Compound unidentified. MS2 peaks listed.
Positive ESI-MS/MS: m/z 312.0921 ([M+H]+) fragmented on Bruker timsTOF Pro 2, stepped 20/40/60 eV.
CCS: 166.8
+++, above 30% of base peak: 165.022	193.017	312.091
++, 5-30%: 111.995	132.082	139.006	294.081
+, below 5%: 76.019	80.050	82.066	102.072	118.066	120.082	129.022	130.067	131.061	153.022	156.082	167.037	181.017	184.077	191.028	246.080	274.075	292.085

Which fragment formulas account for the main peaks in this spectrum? 294.081 C14H14ClFN3O+, 274.075 C14H13ClN3O+, 167.037 C8H8ClN2+, 165.022 C8H6ClN2+, 132.082 C6H11FNO+. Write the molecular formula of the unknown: C14H15ClFN3O2. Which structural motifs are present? alcohol, tertiary amine, pyridine, pyrrolidine, pyrimidine, aryl chloride. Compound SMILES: O=c1cc(CN2CC(F)CC2CO)nc2ccc(Cl)cn12.
